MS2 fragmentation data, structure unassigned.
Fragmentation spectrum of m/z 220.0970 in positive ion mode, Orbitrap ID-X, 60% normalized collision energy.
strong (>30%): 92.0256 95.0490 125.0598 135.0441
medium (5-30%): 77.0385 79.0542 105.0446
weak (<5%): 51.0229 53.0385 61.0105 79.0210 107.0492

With [M+H]+ as the ion type, we get M = 220.0970 - 1.0073 = 219.0897.
4 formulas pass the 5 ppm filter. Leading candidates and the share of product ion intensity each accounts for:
C12H13NO3 +0.8 ppm, 93%
C10H15F2NS +1.8 ppm, 11%
C9H14FNO4 -4.4 ppm, 44%
C7H14ClN5O +4.7 ppm, 66%
Most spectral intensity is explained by C12H13NO3; it sits at +0.8 ppm with RDBE 7.
The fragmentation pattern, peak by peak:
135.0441 C8H7O2+, loss of C4H7NO; methylenedioxybenzyl or methoxybenzoyl
107.0492 C7H7O+, loss of C5H7NO2
95.0490 C6H7O+, loss of C6H7NO2
92.0256 C6H4O+, loss of C6H10NO2
79.0542 C6H7+, loss of C6H7NO3
77.0385 C6H5+, loss of C6H9NO3; phenyl
53.0385 C4H5+, loss of C8H9NO3
Explained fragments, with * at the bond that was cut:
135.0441 *C(=O)c1ccc(OC)cc1
107.0492 *c1ccc(OC)cc1
95.0490 *Oc1ccc(*)cc1
92.0256 *Oc1ccc(*)cc1
Identity: aniracetam, C12H13NO3, structure COc1ccc(C(=O)N2CCCC2=O)cc1.
State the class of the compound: Benzene and substituted derivatives / Benzoic acids and derivatives
